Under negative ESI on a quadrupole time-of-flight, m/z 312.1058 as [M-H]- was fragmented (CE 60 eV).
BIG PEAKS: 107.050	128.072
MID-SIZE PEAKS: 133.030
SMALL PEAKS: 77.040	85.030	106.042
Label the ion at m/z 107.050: C7H7O-
Q: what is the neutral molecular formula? C15H17F2NO4
Structural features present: carboxylic acid; amide; benzene ring; pyrrolidine
Annotation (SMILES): O=C(O)C1(C)CCN(C(=O)Cc2ccccc2OC(F)F)C1
Name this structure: 1-{2-[2-(difluoromethoxy)phenyl]acetyl}-3-methylpyrrolidine-3-carboxylic acid
